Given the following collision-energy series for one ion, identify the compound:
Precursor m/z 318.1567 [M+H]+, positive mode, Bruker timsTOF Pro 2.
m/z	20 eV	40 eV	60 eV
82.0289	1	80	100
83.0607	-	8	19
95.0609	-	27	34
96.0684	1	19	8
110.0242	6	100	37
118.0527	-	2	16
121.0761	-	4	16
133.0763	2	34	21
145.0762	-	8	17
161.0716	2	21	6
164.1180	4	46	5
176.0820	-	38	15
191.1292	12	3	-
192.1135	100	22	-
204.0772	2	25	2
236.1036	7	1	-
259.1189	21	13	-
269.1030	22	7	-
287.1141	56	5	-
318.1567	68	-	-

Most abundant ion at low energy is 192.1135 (C10H14N3O+); at high energy it is 82.0289 (C4H4NO+).
{"fragments": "287.1141 C14H15N4O3+, 269.1030 C14H13N4O2+, 259.1189 C13H15N4O2+, 204.0772 C10H10N3O2+, 192.1135 C10H14N3O+, 191.1292 C10H15N4+, 176.0820 C9H10N3O+, 164.1180 C9H14N3+", "formula": "C15H19N5O3", "smiles": "Cc1cc(C(=O)NC2CCC(=O)N(C)C2c2ccnn2C)on1"}
